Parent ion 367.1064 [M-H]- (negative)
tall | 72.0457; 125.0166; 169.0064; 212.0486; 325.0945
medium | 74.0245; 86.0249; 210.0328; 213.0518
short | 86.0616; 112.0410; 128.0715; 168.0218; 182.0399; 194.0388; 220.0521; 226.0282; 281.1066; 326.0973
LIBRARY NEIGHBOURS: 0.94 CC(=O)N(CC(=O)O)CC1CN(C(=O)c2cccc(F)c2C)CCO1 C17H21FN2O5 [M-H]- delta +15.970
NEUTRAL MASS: 368.1139
FORMULA: C17H21ClN2O5
NEUTRAL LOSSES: C2H2O (ketene) to 325.0945
DIAGNOSTIC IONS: 74.0245 = glycinate
GROUPS: carboxylic acid; amide; benzene ring; morpholine; aryl chloride
SMILES: CC(=O)N(CC(=O)O)CC1CN(C(=O)c2cccc(Cl)c2C)CCO1
INSTRUMENT: Bruker timsTOF Pro 2
COLLISION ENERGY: 40 eV
CCS: 180.8
